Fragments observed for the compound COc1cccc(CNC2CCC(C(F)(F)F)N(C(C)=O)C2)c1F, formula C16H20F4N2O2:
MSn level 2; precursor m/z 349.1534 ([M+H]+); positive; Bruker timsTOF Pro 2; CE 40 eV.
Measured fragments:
Faint: 91.0547 / 96.0375 / 124.0335 / 132.0628
Moderate: 109.0456
Intense: 139.0559 / 152.0688
